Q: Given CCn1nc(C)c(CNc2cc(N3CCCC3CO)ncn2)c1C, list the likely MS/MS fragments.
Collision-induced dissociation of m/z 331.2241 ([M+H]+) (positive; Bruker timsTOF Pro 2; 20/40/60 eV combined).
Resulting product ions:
HIGH: [109.077; 137.108; 195.124; 207.125; 331.225]
MID: [125.108; 177.114]
